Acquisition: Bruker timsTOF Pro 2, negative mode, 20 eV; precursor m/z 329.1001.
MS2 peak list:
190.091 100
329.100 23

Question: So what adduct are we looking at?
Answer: [M-H]-
Question: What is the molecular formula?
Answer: C14H22N2O3S2
Question: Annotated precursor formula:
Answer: C14H21N2O3S2-
Question: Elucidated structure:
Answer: CC1CCC(NS(=O)(=O)CC(=O)NCc2cccs2)CC1
Question: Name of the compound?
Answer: 2-[(4-methylcyclohexyl)sulfamoyl]-N-[(thiophen-2-yl)methyl]acetamide
